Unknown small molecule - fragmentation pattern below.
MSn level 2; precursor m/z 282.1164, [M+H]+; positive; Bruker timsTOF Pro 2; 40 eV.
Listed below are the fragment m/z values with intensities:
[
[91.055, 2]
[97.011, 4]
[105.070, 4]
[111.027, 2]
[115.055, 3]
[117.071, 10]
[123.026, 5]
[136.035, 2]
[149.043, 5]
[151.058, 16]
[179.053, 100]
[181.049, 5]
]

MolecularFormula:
C14H19NO3S
Give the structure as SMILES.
COC(=O)CCNC(=O)c1csc2c1CCC(C)C2
Which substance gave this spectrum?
methyl 3-[(6-methyl-4,5,6,7-tetrahydro-1-benzothiophen-3-yl)formamido]propanoate
